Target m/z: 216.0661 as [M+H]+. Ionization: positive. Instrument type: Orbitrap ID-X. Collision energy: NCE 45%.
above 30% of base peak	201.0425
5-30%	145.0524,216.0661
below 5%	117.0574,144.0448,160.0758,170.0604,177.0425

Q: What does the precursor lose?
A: CH3 (a methyl radical) to 201.0425
Q: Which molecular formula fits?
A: C12H9NO3
Q: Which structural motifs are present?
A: phenol, methoxy, benzene ring, pyridine, furan
Q: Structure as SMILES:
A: COc1c2ccoc2nc2c(O)cccc12
Q: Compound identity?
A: Robustine
